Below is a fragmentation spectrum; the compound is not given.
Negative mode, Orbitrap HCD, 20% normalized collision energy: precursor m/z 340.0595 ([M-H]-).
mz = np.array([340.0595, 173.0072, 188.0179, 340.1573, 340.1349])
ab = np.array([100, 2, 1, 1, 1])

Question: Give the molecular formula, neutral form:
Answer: C14H16FN3O2S2
Question: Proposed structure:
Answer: Cc1cc(S(=O)(=O)NC2CCN(c3nccs3)C2)ccc1F
